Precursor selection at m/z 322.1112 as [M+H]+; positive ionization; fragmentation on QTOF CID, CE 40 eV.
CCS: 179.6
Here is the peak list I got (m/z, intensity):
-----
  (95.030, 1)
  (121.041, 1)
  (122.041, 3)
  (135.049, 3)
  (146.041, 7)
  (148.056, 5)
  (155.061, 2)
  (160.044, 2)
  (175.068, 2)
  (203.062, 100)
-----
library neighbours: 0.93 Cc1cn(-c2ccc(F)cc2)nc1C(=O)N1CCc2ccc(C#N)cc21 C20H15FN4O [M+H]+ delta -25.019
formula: C17H12FN5O
fragments: 203.062 C11H8FN2O+; 146.041 C9H5FN+
smiles: Cc1cn(-c2ccc(F)cc2)nc1C(=O)Nc1ccncc1C#N
name: N-(3-cyanopyridin-4-yl)-1-(4-fluorophenyl)-4-methyl-1H-pyrazole-3-carboxamide
